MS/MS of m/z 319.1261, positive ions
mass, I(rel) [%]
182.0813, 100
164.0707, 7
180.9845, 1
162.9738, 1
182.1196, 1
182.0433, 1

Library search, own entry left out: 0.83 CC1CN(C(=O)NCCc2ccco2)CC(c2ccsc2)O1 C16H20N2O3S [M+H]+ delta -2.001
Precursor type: [M+H]+
Monoisotopic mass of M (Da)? 318.1191
Candidate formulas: C14H17F3N2O3 (-1.0 ppm), C9H23N2O8P (-1.2 ppm), C12H22N4O2S2 (+1.3 ppm); 29 CHNOPSFCl formulas within 5 ppm
What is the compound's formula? C14H17F3N2O3
Report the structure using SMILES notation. CC(C)c1ccc(C(=O)N2CCOC(C(F)(F)F)C2)c(=O)[nH]1
Which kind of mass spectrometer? Orbitrap ID-X
Which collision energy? NCE 30
